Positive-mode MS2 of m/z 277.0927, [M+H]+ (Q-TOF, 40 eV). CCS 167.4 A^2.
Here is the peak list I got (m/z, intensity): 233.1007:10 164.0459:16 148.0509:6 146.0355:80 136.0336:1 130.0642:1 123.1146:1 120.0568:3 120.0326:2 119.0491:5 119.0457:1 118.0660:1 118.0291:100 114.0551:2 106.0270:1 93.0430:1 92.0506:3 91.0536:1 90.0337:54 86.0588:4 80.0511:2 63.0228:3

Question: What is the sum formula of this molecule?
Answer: C12H12N4O4
Question: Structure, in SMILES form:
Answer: O=C(O)C1COCCN1C(=O)c1ccc2[nH]nnc2c1
